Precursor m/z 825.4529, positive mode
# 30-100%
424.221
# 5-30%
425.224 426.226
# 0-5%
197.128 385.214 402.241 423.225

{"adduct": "[2M+Na]+", "formula": "C22H31N3O4", "smiles": "CC1CCCC(C)N1C(=O)COc1ccc(C(=O)NC2(CC(N)=O)CCC2)cc1", "instrument": "Bruker timsTOF Pro 2", "collision_energy": "40 eV", "ccs": "282.0"}
